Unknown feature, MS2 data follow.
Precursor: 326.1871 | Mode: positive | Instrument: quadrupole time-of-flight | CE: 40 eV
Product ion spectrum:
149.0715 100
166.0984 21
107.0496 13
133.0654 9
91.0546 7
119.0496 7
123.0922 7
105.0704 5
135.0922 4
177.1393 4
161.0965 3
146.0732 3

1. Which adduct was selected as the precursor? [M+H]+
2. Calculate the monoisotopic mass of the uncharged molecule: 325.1790
3. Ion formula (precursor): C19H24N3O2+
4. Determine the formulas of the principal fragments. 166.0984 C8H12N3O+, 149.0715 C8H9N2O+, 107.0496 C7H7O+
5. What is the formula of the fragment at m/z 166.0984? C8H12N3O+
6. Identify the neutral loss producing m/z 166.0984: C11H12O
7. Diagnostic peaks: 91.0546 = benzyl/tropylium
8. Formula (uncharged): C19H23N3O2
9. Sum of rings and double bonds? 10
10. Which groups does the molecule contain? amide; benzene ring; pyrazole
11. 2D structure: O=C(NCc1ccccc1OCC1CC1)c1cnn2c1CCCC2
